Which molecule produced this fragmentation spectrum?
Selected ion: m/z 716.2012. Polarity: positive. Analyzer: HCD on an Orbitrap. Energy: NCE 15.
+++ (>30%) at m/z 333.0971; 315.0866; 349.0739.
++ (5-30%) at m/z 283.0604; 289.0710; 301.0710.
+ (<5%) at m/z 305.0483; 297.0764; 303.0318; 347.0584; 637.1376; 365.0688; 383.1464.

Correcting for [M+NH4]+, the parent compound comes out at 716.2012 - 18.0338 = 698.1674 Da.
Neutral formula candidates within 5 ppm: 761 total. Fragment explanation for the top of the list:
C36H28F6N2O4S 0.0 ppm, 100%
C30H31ClN8O8S 0.0 ppm, 100%
C37H35N2O6PS2 -0.1 ppm, 100%
C34H34O14S +0.6 ppm, 100%
Parsimony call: C34H34O14S (+0.6 ppm, RDBE 18) beats C36H28F6N2O4S, which covers the fragments equally but needs more heteroatom kinds.
Which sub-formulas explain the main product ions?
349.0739 C17H17O6S+, loss of C17H21NO8
333.0971 C17H17O7+, loss of C17H21NO7S
315.0866 C17H15O6+, loss of C17H23NO8S
305.0483 C15H13O5S+, loss of C19H25NO9
301.0710 C16H13O6+, loss of C18H25NO8S
289.0710 C15H13O6+, loss of C19H25NO8S
283.0604 C16H11O5+, loss of C18H27NO9S
Q: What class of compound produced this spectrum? Naphthopyranones
The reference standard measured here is (-)-BE-52440A, C34H34O14S, COC(=O)CC1CC2(SC34CC(CC(=O)OC)OC(C)C3(O)C(=O)c3c(O)cccc3C4=O)C(=O)c3cccc(O)c3C(=O)C2(O)C(C)O1.
